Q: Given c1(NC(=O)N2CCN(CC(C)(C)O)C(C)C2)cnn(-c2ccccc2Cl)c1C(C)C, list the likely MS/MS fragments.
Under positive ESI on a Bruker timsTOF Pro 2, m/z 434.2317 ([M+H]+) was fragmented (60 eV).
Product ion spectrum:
[84.081,40%] (C5H10N+)
[97.077,14%] (C5H9N2+)
[98.097,54%] (C6H12N+)
[99.092,10%] (C5H11N2+)
[100.113,16%] (C6H14N+)
[138.011,11%]
[140.132,23%] (C8H16N2+)
[155.155,100%] (C9H19N2+)
[169.077,10%] (C11H9N2+)
[173.165,19%] (C9H21N2O+)
[220.028,49%] (C10H7ClN3O+)
[262.075,31%] (C13H13ClN3O+)
Ion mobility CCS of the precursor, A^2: 206.0
